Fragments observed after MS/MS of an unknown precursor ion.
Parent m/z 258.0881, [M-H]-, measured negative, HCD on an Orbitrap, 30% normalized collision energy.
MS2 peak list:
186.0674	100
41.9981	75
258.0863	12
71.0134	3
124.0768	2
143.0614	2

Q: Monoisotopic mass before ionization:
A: 259.0957
Q: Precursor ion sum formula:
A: C13H12N3O3-
Q: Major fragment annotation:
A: 186.0674 C10H8N3O-; 71.0134 C3H3O2-; 41.9981 CNO-
Q: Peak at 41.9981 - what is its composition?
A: CNO-
Q: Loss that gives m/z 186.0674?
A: C3H4O2
Q: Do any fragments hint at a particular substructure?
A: 41.9981 = cyanate
Q: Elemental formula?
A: C13H13N3O3
Q: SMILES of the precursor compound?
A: O=C(O)CCNC(=O)c1cccc(-n2ccnc2)c1
